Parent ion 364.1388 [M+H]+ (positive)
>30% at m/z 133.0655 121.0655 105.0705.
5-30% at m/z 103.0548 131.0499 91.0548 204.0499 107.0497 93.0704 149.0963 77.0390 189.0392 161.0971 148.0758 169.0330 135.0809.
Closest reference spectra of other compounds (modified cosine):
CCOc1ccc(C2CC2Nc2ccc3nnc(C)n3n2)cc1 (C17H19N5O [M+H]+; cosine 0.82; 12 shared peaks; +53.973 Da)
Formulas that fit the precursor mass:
C17H16F3N5O (+2.3 ppm), C10H27FN5O2PS2 (-3.5 ppm), C12H23ClN7O2P (-6.6 ppm), C14H26ClF3NO2P (-7.3 ppm), C17H22ClN5S (+8.5 ppm); 83 CHNOPSFCl formulas within 10 ppm
Elemental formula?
C17H16F3N5O
Note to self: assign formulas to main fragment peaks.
204.0499 C6H5F3N5+; 149.0963 C10H13O+; 133.0655 C9H9O+; 131.0499 C9H7O+; 121.0655 C8H9O+; 107.0497 C7H7O+; 103.0548 C8H7+; 93.0704 C7H9+
Give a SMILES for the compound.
C(C)Oc1cccc(C2CC2Nc2ccc3nnc(C(F)(F)F)n3n2)c1
Name:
N-[2-(3-ethoxyphenyl)cyclopropyl]-3-(trifluoromethyl)-[1,2,4]triazolo[4,3-b]pyridazin-6-amine
Instrument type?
Bruker timsTOF Pro 2
Collision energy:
40 eV
Collision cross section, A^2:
189.7
